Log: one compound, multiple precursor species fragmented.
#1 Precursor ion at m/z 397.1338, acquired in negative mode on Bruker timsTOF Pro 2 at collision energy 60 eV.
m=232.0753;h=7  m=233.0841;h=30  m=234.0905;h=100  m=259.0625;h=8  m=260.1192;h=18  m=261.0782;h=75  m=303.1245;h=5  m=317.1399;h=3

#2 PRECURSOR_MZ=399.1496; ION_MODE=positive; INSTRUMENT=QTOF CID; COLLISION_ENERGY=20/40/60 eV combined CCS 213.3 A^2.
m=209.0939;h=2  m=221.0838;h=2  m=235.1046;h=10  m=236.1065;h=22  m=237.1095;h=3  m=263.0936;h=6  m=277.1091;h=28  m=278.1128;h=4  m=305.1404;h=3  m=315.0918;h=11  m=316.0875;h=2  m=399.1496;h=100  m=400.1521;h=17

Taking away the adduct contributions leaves 398.1411 from 397.1338 as [M-H]-; 398.1423 from 399.1496 as [M+H]+.
Formula	C20H22N4O3S
Fragments	from the [M-H]- precursor, 303.1245 C18H15N4O-; 261.0782 C15H9N4O-; 259.0625 C15H7N4O-; 233.0841 C14H9N4-
Smiles	CC(C)CC(=O)Nc1ccc(Nc2ncnc3ccc(S(C)(=O)=O)cc23)cc1
